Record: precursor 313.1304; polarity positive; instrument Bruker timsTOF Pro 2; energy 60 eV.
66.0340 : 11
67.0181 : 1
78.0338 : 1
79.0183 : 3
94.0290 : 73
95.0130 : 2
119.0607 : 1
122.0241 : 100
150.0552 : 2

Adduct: [M+H]+
Neutral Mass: 312.1222
Candidate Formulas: C9H22ClN6O2P (+0.3 ppm), C16H16N4O3 (+2.8 ppm), C14H18F2N4S (+3.5 ppm), C13H22F2O4S (+7.8 ppm), C13H26ClO4P (-8.3 ppm); 41 CHNOPSFCl formulas within 10 ppm
Formula: C16H16N4O3
Fragments: 122.0241 C6H4NO2+, 94.0290 C5H4NO+, 66.0340 C4H4N+
Groups: amide, pyridine, furan, pyrazole
Smiles: c1(OCC)ccc(C(=O)Nc2cc(-c3ccco3)nn2C)cn1
